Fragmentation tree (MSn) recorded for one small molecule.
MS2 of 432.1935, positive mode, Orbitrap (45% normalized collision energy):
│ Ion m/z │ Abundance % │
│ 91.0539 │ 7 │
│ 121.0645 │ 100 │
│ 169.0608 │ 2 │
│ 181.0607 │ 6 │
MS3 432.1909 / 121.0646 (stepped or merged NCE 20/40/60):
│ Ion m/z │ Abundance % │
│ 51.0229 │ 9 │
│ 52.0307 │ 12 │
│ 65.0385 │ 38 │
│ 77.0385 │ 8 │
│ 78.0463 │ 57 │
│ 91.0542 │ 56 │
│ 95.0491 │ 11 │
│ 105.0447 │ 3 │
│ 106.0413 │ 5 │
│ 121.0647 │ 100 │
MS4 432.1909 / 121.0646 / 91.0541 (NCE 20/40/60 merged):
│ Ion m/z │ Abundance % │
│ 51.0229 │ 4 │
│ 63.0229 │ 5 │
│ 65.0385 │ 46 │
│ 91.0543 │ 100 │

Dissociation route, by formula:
C25H26N3O4+, minus C17H17N3O3 gives C8H9O+, minus CH2O gives C7H7+
1. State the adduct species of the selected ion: [M+H]+
2. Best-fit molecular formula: C25H25N3O4
3. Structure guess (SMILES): COc1cccc(COc2cn(C)c(C(=O)NCCc3c[nH]c4ccccc34)cc2=O)c1
